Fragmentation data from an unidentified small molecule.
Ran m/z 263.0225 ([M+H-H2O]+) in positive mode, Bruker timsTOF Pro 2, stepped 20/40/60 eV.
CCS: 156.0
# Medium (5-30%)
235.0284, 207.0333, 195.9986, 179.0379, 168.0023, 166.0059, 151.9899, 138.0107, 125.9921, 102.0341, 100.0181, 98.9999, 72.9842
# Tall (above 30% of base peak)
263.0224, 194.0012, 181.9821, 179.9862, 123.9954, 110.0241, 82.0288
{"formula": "C12H9ClN2O4", "groups": "carboxylic acid; amide; benzene ring; aryl chloride", "smiles": "OC(=O)c1cc(NC(=O)c2cc(C)no2)ccc1Cl", "name": "2-chloro-5-(3-methyl-1,2-oxazole-5-amido)benzoic acid"}
